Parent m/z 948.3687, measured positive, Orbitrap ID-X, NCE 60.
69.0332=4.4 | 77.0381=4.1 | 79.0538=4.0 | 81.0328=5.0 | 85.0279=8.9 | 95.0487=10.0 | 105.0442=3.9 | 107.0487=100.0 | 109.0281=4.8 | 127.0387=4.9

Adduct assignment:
[M+NH4]+
Anyone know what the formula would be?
C42H58O23
Candidate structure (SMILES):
CC(=O)OCC1OC(OC(CC(=O)OCc2ccc(OC3OC(CO)C(O)C(O)C3O)cc2)(CC(C)C)C(=O)OCc2ccc(OC3OC(CO)C(O)C(O)C3O)cc2)C(O)C(O)C1O
Best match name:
Gymnoside III
Family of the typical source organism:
Orchidaceae
